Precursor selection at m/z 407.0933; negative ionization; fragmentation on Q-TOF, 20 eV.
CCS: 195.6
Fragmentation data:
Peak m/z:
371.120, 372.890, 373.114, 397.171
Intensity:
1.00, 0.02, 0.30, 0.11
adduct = [M+Cl]-
formula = C20H21ClN2O3
groups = amide, methoxy, benzene ring, aryl chloride
smiles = COc1ccc(Cl)cc1CC(=O)NCc1cccc(NC(=O)C2CC2)c1
